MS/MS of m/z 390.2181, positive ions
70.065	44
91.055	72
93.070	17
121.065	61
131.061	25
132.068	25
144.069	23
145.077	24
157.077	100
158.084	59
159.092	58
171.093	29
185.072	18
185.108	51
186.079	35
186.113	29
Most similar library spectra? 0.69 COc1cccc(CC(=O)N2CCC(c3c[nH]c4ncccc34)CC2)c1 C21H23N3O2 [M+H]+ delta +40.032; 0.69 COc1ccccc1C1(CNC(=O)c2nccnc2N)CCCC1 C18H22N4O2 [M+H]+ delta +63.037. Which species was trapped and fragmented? [M+H]+. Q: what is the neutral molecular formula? C24H27N3O2. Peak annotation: 159.092 C10H11N2+, 158.084 C10H10N2+, 157.077 C10H9N2+, 121.065 C8H9O+, 91.055 C7H7+. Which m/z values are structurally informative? 70.065 = pyrrolinium (proline/pyrrolidine immonium). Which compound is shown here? 4-{1-[3-(2-methylphenoxy)propyl]-1H-1,3-benzodiazol-2-yl}-1-(prop-2-en-1-yl)pyrrolidin-2-one. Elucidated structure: C=CCN1CC(c2nc3ccccc3n2CCCOc2ccccc2C)CC1=O. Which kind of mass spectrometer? Bruker timsTOF Pro 2. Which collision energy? 60 eV. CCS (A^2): 192.1.
